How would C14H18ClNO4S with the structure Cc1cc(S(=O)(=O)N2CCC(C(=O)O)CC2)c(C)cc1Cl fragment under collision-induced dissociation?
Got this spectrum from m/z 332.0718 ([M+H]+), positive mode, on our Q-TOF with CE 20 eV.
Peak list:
202.993[25] <C8H8ClO2S+>
232.020[42] <C9H11ClNO2S+>
286.066[100] <C13H17ClNO2S+>
314.061[42] <C14H17ClNO3S+>
332.072[21] <C14H19ClNO4S+>
